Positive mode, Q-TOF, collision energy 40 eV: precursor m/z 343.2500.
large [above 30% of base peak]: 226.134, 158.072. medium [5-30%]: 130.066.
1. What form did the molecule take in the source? [M+H]+
2. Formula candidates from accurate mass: C12H32ClFN8 (+1.4 ppm), C20H30N4O (+2.2 ppm), C14H32F2N4O3 (-4.5 ppm), C13H27FN10 (+6.7 ppm), C17H34N4OS (-7.6 ppm); 13 CHNOPSFCl formulas within 10 ppm
3. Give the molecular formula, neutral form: C20H30N4O
4. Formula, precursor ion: C20H31N4O+
5. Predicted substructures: alcohol, secondary amine, pyridine, pyrazole
6. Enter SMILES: CC(C)C(C)(O)CNCc1cn(C2CCCC2)nc1-c1ccccn1
7. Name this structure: 1-({[1-cyclopentyl-3-(pyridin-2-yl)-1H-pyrazol-4-yl]methyl}amino)-2,3-dimethylbutan-2-ol
